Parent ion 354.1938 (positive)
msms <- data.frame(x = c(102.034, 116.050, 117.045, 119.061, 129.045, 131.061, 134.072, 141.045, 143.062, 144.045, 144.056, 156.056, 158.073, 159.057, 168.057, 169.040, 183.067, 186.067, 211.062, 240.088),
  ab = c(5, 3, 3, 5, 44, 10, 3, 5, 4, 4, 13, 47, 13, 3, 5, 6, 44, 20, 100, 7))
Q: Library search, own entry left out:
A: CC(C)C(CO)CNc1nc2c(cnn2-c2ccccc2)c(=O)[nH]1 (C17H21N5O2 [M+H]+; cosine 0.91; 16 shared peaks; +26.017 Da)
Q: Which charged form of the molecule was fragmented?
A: [M+H]+
Q: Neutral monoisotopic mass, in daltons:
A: 353.1852
Q: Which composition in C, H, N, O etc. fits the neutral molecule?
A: C19H23N5O2
Q: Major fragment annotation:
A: 240.088 C12H10N5O+, 211.062 C11H7N4O+, 183.067 C10H7N4+
Q: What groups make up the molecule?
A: alcohol, benzene ring, pyrazole, pyrimidine
Q: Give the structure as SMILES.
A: O=c1[nH]c(NCC(O)C2CCCCC2)nc2c1cnn2-c1ccccc1
Q: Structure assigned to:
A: 6-[(2-cyclohexyl-2-hydroxyethyl)amino]-1-phenyl-1H,4H,5H-pyrazolo[3,4-d]pyrimidin-4-one
Q: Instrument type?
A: Bruker timsTOF Pro 2
Q: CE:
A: 60 eV
Q: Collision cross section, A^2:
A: 287.7
